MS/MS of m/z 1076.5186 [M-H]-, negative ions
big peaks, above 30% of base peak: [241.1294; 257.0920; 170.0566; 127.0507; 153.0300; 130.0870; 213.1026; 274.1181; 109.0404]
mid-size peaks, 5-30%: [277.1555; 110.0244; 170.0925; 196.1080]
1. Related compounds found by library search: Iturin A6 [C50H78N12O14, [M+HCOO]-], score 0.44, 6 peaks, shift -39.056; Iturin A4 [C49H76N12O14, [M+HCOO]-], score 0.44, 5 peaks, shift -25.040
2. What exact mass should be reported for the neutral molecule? 1077.5243
3. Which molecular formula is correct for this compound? C50H71N13O14
4. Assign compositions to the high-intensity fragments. 277.1555 C15H21N2O3-; 257.0920 C14H13N2O3-; 130.0870 C6H12NO2-
5. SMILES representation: C(N)(=O)CCC(NC(=O)C1CCCN1C(=O)C(CCC(N)=O)NC(=O)C(N)Cc1ccccc1)C(=O)NC(CC(N)=O)C(=O)NCC(=O)NC(CCC(N)=O)C(=O)NC(Cc1ccccc1)C(=O)NC(C(=O)O)C(C)CC
6. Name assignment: Nucleoprotein (396-404)
7. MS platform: Orbitrap ID-X
8. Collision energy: NCE 45
